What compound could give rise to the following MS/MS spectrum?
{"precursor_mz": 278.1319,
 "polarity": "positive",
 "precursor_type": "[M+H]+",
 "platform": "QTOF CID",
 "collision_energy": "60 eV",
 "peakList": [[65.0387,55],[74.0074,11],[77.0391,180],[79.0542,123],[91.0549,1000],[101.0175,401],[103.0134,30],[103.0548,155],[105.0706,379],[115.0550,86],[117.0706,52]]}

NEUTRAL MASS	277.1249
PRECURSOR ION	C14H20N3OS+
FRAGMENTS	105.0706 C8H9+; 103.0548 C8H7+; 101.0175 C3H5N2S+; 91.0549 C7H7+; 77.0391 C6H5+
DIAGNOSTIC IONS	91.0549 = benzyl/tropylium; 77.0391 = phenyl
FORMULA	C14H19N3OS
RDBE	7
GROUPS	alcohol, tertiary amine, benzene ring
SMILES	Cc1nnc(CN(C)C(CCO)c2ccccc2)s1
